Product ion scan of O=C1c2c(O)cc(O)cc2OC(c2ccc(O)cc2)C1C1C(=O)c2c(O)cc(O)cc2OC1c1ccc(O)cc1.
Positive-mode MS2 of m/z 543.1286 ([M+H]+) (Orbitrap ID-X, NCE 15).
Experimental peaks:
153.0183 / 100 C7H5O4+,
199.0758 / 3 C13H11O2+,
231.0660 / 5 C13H11O4+,
417.0994 / 5 C24H17O7+,
543.1312 / 3 C30H23O10+
